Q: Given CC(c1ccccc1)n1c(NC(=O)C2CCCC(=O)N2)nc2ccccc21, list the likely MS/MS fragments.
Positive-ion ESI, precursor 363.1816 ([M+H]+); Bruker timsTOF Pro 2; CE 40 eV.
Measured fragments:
strong (>30%): 105.070 134.072
medium (5-30%): 77.038 79.054 98.060 103.054 214.098 259.119
weak (<5%): 160.051 160.087
CCS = 181.6
